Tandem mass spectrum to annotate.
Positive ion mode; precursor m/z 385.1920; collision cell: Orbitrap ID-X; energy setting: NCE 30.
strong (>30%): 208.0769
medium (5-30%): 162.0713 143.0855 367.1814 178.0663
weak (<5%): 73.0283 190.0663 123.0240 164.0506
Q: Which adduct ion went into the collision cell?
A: [M+H]+
Q: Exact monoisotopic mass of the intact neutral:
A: 384.1849
Q: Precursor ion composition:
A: C22H26FN2O3+
Q: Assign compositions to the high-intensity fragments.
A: 208.0769 C11H11FNO2+, 162.0713 C10H9FN+, 143.0855 C11H11+
Q: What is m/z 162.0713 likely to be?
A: C10H9FN+
Q: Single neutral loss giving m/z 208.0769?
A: C11H15NO
Q: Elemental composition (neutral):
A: C22H25FN2O3
Q: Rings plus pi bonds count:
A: 11
Q: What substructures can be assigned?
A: amide, alcohol, aniline nitrogen, benzene ring, morpholine, aryl fluoride
Q: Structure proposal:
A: c1(C(=O)NCC2(C(O)c3ccccc3)CC2)cc(F)ccc1N1CCOCC1
